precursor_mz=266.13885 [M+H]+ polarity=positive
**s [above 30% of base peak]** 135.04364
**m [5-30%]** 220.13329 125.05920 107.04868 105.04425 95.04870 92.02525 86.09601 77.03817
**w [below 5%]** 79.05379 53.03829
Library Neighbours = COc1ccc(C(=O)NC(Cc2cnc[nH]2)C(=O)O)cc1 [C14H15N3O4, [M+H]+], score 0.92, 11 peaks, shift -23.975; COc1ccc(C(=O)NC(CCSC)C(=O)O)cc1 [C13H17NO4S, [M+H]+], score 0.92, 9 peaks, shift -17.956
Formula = C14H19NO4
Smiles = COc1cccc(C(=O)NC(CC(C)C)C(=O)O)c1
Name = N-(3-methoxybenzoyl)leucine
Instrument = Orbitrap ID-X
Collision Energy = stepped or merged NCE 20/30/60
